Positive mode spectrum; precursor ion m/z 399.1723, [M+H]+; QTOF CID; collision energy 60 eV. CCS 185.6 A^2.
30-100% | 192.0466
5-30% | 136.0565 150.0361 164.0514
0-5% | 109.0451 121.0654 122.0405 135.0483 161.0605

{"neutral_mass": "398.1642", "precursor_ion": "C22H24FN2O4+", "fragments": "192.0466 C10H7FNO2+, 164.0514 C9H7FNO+, 150.0361 C8H5FNO+, 136.0565 C8H7FN+, 135.0483 C8H6FN+", "diagnostic_ions": "109.0451 = fluorobenzyl", "formula": "C22H23FN2O4", "rdbe": "12", "groups": "amide; lactam; methoxy; benzene ring; pyrrolidine; aryl fluoride", "smiles": "COc1ccc(OC)c(C2CCCN2C(=O)c2cc3c(cc2F)NC(=O)CC3)c1"}
